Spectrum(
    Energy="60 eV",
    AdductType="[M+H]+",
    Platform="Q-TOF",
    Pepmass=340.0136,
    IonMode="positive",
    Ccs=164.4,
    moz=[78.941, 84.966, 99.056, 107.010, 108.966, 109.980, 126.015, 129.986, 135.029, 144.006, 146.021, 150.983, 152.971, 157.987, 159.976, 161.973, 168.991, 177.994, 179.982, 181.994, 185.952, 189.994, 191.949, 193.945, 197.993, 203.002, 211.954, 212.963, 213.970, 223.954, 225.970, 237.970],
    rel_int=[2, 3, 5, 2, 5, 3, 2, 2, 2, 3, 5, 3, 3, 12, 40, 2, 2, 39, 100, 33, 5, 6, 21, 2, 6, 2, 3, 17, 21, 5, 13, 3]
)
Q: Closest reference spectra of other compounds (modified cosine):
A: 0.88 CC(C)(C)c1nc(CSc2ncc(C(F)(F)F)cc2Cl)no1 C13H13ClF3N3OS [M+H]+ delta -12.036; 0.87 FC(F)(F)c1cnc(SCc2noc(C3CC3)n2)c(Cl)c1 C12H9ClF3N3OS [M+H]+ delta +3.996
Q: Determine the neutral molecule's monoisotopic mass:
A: 339.0056
Q: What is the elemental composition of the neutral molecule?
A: C11H9ClF3N3O2S
Q: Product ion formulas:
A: 179.982 C6H2ClF3N+, 177.994 C6H3F3NS+, 159.976 C6HClF2N+
Q: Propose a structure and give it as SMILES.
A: COCc1nc(CSc2ncc(C(F)(F)F)cc2Cl)no1
